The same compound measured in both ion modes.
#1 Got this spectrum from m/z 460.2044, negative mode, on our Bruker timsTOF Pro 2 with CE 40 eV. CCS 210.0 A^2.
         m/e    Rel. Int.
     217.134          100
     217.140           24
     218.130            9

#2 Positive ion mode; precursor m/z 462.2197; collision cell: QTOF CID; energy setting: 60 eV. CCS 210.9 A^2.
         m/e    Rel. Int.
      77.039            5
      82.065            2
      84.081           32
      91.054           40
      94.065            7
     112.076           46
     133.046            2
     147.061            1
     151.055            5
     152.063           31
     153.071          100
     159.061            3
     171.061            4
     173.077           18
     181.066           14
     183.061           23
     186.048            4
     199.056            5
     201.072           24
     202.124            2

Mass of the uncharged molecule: 461.2117 from 460.2044 as [M-H]-; 461.2124 from 462.2197 as [M+H]+.
formula: C27H28FN3O3
fragments: from the [M+H]+ precursor, 201.072 C13H10FO+, 183.061 C13H8F+, 112.076 C6H10NO+, 91.054 C7H7+, 84.081 C5H10N+
smiles: O=C(NCc1ccccc1)C1CCN(C(=O)NCc2ccccc2Oc2ccc(F)cc2)CC1
